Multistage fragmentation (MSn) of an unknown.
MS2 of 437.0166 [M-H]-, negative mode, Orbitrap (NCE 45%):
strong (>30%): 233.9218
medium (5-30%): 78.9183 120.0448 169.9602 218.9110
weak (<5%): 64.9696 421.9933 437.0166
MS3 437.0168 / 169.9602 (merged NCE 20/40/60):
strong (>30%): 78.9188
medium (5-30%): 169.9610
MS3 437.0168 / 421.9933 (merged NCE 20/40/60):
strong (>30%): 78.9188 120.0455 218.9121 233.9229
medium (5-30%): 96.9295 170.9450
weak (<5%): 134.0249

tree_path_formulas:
C18H18BrN2O4S-, minus CH3 gives C17H15BrN2O4S-
FORMULA: C18H19BrN2O4S
SMILES: COc1ccc(N2CC(CNS(=O)(=O)c3ccc(Br)cc3)CC2=O)cc1
